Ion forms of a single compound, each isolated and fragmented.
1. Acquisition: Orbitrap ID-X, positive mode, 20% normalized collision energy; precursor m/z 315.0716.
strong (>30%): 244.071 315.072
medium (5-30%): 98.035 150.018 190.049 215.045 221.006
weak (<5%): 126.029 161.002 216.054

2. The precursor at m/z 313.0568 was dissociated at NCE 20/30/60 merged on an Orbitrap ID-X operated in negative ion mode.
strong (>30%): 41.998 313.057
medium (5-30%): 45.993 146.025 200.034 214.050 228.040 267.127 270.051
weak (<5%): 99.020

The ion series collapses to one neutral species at 314.0643 from 315.0716 as [M+H]+, 314.0641 from 313.0568 as [M-H]-.
formula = C14H10N4O5
fragments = from the [M+H]+ precursor, 244.071 C12H10N3O3+; 215.045 C11H7N2O3+; 190.049 C10H8NO3+; 126.029 C4H4N3O2+; 98.035 C3H4N3O+
name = dantrolene
smiles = O=C1CN(N=Cc2ccc(-c3ccc([N+](=O)[O-])cc3)o2)C(=O)N1
